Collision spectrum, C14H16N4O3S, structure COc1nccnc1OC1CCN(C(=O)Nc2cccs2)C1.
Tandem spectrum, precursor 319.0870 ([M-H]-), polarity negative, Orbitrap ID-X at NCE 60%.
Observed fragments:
>30%: 125.0350 [C5H5N2O2-],110.0116 [C4H2N2O2-]. 5-30%: 82.0167 [C3H2N2O-].
